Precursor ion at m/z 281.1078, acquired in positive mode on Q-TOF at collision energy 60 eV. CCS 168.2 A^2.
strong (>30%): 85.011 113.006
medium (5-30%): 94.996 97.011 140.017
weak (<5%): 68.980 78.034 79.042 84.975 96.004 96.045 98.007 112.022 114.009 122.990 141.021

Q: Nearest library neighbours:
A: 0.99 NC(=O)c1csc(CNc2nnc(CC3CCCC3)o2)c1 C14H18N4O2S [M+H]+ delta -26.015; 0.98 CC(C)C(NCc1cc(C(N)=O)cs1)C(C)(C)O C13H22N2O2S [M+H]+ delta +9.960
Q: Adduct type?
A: [M+H]+
Q: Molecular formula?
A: C12H16N4O2S
Q: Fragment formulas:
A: 113.006 C5H5OS+; 94.996 C5H3S+; 85.011 C4H5S+
Q: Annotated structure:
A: CC(C)(C)c1nnc(NCc2cc(C(N)=O)cs2)o1
